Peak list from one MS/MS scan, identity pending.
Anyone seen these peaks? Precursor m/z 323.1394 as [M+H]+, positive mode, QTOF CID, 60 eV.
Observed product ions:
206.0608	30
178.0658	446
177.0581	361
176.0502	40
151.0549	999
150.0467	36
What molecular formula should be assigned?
C19H18N2O3
What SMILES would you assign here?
N#Cc1ccccc1-c1ccccc1C(=O)NCC1COCCO1
